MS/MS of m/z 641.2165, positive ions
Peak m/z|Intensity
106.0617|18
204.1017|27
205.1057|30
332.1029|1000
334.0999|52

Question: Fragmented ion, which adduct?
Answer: [2M+Na]+
Question: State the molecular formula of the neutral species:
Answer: C16H20ClNO3
Question: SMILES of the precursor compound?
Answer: O=C(C1CCCO1)N1CCC(Oc2ccccc2Cl)CC1
Question: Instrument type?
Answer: Bruker timsTOF Pro 2
Question: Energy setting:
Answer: 60 eV
Question: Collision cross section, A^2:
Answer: 262.2
